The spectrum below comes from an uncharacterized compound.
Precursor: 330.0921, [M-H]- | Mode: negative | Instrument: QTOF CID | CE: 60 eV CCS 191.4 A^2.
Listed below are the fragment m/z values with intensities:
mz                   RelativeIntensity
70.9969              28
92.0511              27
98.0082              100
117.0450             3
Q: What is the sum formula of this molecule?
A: C16H17N3O3S
Q: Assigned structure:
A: Cc1csc(C(NC(=O)c2ccc(C(=O)O)c(C)n2)C2CC2)n1
